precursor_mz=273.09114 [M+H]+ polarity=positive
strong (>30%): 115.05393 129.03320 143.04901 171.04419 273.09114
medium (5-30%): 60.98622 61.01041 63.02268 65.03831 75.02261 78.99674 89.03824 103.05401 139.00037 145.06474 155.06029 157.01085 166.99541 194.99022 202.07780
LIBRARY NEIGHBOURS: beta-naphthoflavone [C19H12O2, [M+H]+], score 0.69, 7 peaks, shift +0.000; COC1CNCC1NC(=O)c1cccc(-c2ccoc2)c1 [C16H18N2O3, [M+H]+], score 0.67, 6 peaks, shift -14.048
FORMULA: C19H12O2
RDBE: 14
CLASS: Phenylpropanoids and polyketides > Flavonoids > Flavones
GROUPS: benzene ring
SMILES: O=c1cc(-c2ccccc2)oc2c1ccc1ccccc12
NAME: alpha-Naphthoflavone
MAIN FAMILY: Asteraceae
INSTRUMENT: Orbitrap ID-X, MSn scans merged into one pseudo-MS2
COLLISION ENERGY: merged NCE 20/40/60
